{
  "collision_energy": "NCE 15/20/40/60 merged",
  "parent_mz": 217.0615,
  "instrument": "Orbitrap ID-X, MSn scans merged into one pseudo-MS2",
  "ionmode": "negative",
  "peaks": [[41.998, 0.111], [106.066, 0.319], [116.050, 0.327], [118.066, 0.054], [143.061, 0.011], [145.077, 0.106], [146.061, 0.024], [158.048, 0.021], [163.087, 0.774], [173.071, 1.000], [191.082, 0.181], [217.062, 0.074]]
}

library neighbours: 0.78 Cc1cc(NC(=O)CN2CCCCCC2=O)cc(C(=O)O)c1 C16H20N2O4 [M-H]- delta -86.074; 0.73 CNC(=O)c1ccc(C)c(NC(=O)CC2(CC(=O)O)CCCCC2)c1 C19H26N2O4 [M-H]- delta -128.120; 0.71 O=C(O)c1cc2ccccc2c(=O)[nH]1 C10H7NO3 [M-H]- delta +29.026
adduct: [M-H]-
candidate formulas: C9H12F2N2S (-0.7 ppm), C8H14ClF3O (+1.1 ppm), C11H10N2O3 (-1.7 ppm), C7H14F3O2P (+2.0 ppm), C6H10F4N2O2 (+4.3 ppm); 6 CHNOPSFCl formulas within 5 ppm
formula: C11H10N2O3
diagnostic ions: 41.998 = cyanate
smiles: Cc1cccc2c(=O)n(CC(=O)O)cnc12
